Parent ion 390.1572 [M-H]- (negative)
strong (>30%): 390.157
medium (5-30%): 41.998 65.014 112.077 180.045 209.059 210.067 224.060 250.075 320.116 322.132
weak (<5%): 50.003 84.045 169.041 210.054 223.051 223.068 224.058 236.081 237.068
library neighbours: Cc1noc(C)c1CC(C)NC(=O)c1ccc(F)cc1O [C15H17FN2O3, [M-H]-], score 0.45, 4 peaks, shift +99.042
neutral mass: 391.1644
formula: C21H21N5O3
fragments: 210.067 C12H8N3O-; 209.059 C12H7N3O-; 112.077 C6H10NO-
diagnostic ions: 41.998 = cyanate
groups: amide, benzene ring, piperazine, pyrazole, pyrimidine
smiles: c1cccc(-c2cc(=O)n3[nH]c(C(=O)N4CCN(C(=O)C5CC5)CC4)cc3n2)c1
instrument: Orbitrap ID-X
collision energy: stepped or merged NCE 20/60
